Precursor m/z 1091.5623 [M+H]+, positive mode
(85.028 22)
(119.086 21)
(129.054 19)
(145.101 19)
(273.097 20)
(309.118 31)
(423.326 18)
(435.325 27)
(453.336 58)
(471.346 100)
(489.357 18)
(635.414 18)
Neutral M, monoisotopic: 1090.5560. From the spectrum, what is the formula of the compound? C53H86O23. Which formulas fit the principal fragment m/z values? 309.118 C12H21O9+; 273.097 C12H17O7+; 85.028 C4H5O2+. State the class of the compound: Prenol lipids. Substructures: ester; alcohol; glycoside. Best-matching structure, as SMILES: CC1OC(OC2C(OC(=O)C34CCC(C)(C)CC3C3=CCC5C6(C)CC(O)C(OC7OC(CO)C(O)C(O)C7O)C(C)(CO)C6CCC5(C)C3(C)CC4)OC(CO)C(O)C2O)C(O)C(O)C1OC1OCC(O)C(O)C1O. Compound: Polygalasaponin F. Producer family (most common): Polygalaceae. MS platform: Orbitrap ID-X, MSn scans merged into one pseudo-MS2. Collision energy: stepped or merged NCE 15/20/40/60.
